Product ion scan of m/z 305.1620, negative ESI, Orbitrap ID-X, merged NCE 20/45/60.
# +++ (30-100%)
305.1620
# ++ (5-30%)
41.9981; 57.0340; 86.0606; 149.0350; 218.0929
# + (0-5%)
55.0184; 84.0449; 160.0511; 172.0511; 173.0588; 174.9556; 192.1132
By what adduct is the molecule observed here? [M-H]-. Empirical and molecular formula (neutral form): C15H22N4O3. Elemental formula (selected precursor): C15H21N4O3-. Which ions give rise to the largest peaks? 218.0929 C11H12N3O2-, 192.1132 C10H14N3O-, 86.0606 C4H8NO-, 57.0340 C3H5O-, 41.9981 CNO-. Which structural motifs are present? alcohol, urea, pyridine, morpholine. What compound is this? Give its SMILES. Cc1nc(N2CCOCC2)ccc1NC(=O)N1CC(CO)C1.
